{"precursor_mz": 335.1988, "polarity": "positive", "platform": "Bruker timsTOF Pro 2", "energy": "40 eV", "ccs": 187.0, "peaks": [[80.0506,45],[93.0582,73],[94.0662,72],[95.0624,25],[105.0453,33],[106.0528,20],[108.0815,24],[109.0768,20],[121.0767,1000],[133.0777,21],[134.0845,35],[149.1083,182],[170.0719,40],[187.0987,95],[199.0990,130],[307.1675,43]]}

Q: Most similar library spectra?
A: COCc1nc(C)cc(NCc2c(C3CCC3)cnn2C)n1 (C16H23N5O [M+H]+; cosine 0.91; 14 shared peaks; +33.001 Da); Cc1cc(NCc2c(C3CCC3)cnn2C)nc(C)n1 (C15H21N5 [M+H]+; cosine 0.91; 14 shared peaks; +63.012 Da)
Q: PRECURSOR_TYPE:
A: [M+H]+
Q: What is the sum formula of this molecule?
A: C19H22N6
Q: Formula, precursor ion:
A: C19H23N6+
Q: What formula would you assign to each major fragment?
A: 307.1675 C17H19N6+, 199.0990 C11H11N4+, 187.0987 C10H11N4+, 170.0719 C10H8N3+, 149.1083 C9H13N2+, 121.0767 C7H9N2+, 93.0582 C6H7N+, 80.0506 C5H6N+
Q: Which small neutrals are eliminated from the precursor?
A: C2H4 (ethylene) to 307.1675
Q: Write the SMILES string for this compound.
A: Cc1cc(NCc2c(C3CCC3)cnn2C)nc(-c2ccccn2)n1
